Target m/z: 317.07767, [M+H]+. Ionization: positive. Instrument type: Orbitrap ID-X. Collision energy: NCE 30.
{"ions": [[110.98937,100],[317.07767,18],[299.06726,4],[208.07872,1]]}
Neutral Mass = 316.0704
Formula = C16H16N2OS2
Precursor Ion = C16H17N2OS2+
Fragments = 299.06726 C16H15N2S2+, 110.98937 C5H3OS+
Smiles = CCCCc1ccc2nc(NC(=O)c3cccs3)sc2c1
